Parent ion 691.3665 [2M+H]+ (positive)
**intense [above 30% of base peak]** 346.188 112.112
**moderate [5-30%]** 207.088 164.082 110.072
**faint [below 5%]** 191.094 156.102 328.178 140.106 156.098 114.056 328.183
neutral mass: 345.1801
formula: C17H23N5O3
fragments: 346.188 C17H24N5O3+, 207.088 C9H11N4O2+, 164.082 C8H10N3O+, 112.112 C7H14N+, 110.072 C5H8N3+
smiles: CCCC12CCCN1C(=O)N(C1CCN(c3cnn(C)c3)C1=O)C2=O
instrument: Bruker timsTOF Pro 2
collision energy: 60 eV
ccs: 256.6
